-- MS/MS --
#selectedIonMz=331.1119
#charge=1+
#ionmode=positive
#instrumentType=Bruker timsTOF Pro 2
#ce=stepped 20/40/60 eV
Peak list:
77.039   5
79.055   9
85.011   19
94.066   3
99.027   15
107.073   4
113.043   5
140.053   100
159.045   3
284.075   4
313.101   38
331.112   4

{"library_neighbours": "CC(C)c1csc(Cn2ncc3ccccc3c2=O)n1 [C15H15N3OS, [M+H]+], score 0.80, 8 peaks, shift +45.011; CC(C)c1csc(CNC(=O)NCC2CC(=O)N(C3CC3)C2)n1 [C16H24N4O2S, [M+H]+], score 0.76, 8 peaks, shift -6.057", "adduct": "[M+H]+", "formula": "C17H18N2O3S", "fragments": "313.101 C17H17N2O2S+; 284.075 C16H14NO2S+; 159.045 C10H7O2+; 140.053 C7H10NS+; 77.039 C6H5+", "neutral_losses": "H2O (water) to 313.101", "rdbe": "10", "smiles": "CC(C)c1csc(CNC(=O)c2oc3ccccc3c2CO)n1"}
